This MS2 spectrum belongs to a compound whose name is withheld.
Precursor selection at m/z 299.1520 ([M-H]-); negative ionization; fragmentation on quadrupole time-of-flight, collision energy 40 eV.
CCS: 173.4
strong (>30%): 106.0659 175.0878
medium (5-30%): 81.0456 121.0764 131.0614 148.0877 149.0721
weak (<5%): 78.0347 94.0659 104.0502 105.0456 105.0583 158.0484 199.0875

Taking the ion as [M-H]-, the neutral mass is 299.1520 + 1.0073 = 300.1593 Da.
How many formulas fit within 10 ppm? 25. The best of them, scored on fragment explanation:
C13H21FN4O3 -1.6 ppm, 98%
C16H20N4O2 +2.2 ppm, 100%
C11H21ClN8 +5.0 ppm, 100%
C9H17FN10O +7.3 ppm, 100%
No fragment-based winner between C16H20N4O2 and C11H21ClN8; C16H20N4O2 is assigned (+2.2 ppm, RDBE 9).
Assign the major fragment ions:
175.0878 C10H11N2O-, loss of C6H8N2O
149.0721 C8H9N2O-, loss of C8H10N2O
131.0614 C8H7N2-, loss of C8H12N2O2
106.0659 C7H8N-, loss of C9H11N3O2
81.0456 C4H5N2-, loss of C12H14N2O2
Fragment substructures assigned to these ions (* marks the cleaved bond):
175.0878 *CC(*)NC(=O)c1[nH]ccc1C1CC1
149.0721 *NC(=O)c1[nH]ccc1C1CC1
131.0614 *C1CC(*)C1n1cc(C)cn1
106.0659 *c1[nH]ccc1C1CC1
Result: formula C16H20N4O2, SMILES Cc1cnn(C2C(O)CC2NC(=O)c2[nH]ccc2C2CC2)c1
